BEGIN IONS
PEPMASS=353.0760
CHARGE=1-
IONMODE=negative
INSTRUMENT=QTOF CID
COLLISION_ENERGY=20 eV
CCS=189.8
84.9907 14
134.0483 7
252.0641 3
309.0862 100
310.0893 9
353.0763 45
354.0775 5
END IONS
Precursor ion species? [M-H]-. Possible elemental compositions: C16H13F3N2O4 (+1.5 ppm), C19H15FN2O2S (-1.6 ppm), C15H19N2O4PS (+8.4 ppm); 127 CHNOPSFCl formulas within 10 ppm. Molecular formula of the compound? C16H13F3N2O4. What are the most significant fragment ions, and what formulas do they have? 309.0862 C15H12F3N2O2-, 134.0483 C7H6N2O-, 84.9907 CF3O-. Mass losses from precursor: CO2 (carbon dioxide) to 309.0862. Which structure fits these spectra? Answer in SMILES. CN(Cc1ccc(OC(F)(F)F)cc1)C(=O)c1ccc(C(=O)O)nc1.
